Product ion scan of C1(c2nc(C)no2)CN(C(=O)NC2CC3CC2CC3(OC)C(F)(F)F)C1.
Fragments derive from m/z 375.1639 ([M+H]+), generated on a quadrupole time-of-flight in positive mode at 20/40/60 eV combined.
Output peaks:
111.0559:999
140.0823:678 C6H10N3O+
375.1645:480 C16H22F3N4O3+
161.0577:176 C8H8F3+
141.0516:157 C5H8F3O+
236.0900:27 C10H13F3NO2+
163.0734:25 C8H10F3+
91.0552:24
82.0296:23
193.0839:22 C9H12F3O+
166.0619:20
